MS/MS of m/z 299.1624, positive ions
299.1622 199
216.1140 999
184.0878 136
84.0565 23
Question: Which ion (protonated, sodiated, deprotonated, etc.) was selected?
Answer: [M+H]+
Question: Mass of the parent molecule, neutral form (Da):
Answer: 298.1542
Question: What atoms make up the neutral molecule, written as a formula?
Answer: C15H18N6O
Question: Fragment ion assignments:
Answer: 216.1140 C12H14N3O+; 184.0878 C11H10N3+
Question: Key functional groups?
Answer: methoxy; nitrile; pyridine; pyrrolidine
Question: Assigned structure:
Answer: COC1CC(c2nncn2C)N(c2ccc(C)c(C#N)n2)C1
Question: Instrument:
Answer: Bruker timsTOF Pro 2
Question: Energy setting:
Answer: 20 eV
Question: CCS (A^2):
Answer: 169.2
